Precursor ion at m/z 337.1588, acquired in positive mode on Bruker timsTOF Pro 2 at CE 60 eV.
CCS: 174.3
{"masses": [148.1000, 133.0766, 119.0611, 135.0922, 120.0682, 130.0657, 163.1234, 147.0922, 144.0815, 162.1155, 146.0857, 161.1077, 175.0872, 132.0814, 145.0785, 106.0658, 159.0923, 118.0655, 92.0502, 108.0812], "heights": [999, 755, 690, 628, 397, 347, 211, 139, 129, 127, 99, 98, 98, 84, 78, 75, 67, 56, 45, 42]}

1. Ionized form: [M+H]+
2. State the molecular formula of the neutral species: C17H24N2O3S
3. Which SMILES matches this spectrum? CN1CCCN(C(=O)CS(=O)(=O)C2CCCC2)c2ccccc21
4. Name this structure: 2-(cyclopentanesulfonyl)-1-(5-methyl-2,3,4,5-tetrahydro-1H-1,5-benzodiazepin-1-yl)ethan-1-one
